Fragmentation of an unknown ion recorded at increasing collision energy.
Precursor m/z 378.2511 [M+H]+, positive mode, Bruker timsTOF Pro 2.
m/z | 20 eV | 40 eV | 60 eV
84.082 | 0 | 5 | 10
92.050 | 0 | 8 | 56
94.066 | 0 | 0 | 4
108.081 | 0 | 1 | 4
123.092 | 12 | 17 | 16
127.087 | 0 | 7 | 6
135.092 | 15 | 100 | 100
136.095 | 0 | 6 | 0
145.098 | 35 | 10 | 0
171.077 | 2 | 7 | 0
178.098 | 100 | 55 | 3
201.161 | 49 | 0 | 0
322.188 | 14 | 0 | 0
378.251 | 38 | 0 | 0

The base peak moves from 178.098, C9H12N3O+, at the lowest energy to 135.092, C8H11N2+, at the highest.
Fragments: 322.188 C15H24N5O3+, 201.161 C10H21N2O2+, 178.098 C9H12N3O+, 145.098 C6H13N2O2+, 135.092 C8H11N2+, 123.092 C7H11N2+, 92.050 C6H6N+
Formula: C19H31N5O3
Smiles: N(C)(C)c1ncccc1CNC(=O)N1CCCC(NC(=O)OC(C)(C)C)C1
